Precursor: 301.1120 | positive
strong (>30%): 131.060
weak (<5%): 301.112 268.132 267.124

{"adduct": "[M+H]+", "neutral_mass": "300.1045", "formula": "C15H16N4OS", "precursor_ion": "C15H17N4OS+", "fragments": "131.060 C8H7N2+", "smiles": "CCCc1cc(=O)nc(SCc2nc3ccccc3[nH]2)[nH]1", "instrument": "Orbitrap ID-X", "collision_energy": "30% (normalized)"}
